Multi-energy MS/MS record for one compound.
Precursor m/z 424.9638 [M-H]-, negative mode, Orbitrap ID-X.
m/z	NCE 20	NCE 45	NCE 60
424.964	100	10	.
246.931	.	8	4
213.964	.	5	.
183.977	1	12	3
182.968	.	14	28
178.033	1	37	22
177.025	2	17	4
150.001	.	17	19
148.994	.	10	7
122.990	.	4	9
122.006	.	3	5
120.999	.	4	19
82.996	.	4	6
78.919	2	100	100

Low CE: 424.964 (C16H14BrN2O3S2-) most intense. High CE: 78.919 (Br-) most intense.
Q: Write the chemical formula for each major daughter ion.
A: 183.977 C7H7BrN-; 182.968 C6H3N2OS2-; 178.033 C9H8NOS-; 177.025 C9H7NOS-; 150.001 C7H4NOS-; 120.999 C6H3NS-; 78.919 Br-
Q: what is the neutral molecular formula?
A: C16H15BrN2O3S2
Q: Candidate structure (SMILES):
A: CCc1cc(-c2csc(S(=O)(=O)Nc3ccc(C)cc3Br)c2)on1
